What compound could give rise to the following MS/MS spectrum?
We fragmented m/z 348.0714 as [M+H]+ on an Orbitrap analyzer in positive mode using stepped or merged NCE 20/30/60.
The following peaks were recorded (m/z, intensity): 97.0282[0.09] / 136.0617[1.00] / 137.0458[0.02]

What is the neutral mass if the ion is [M+H]+? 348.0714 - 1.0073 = 347.0641 Da.
Mass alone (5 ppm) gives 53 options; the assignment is C10H14N5O7P, error +3.0 ppm, RDBE 7.
Peak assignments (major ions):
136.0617 C5H6N5+, loss of C5H9O7P; protonated adenine
97.0282 C5H5O2+, loss of C5H10N5O5P
Q: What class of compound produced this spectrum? Purine nucleotides / Purine ribonucleotides
We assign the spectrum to 5'-adenylic acid, formula C10H14N5O7P, SMILES Nc1ncnc2c1ncn2C1OC(COP(=O)(O)O)C(O)C1O.
